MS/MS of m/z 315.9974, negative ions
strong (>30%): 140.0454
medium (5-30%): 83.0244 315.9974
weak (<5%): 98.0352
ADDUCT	[M-H]-
FORMULA	C11H12ClN3O2S2
SMILES	CC(=O)NC1=NN(C(C)=O)C(C)(c2ccc(Cl)s2)S1
INSTRUMENT	Orbitrap ID-X
COLLISION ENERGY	NCE 15%
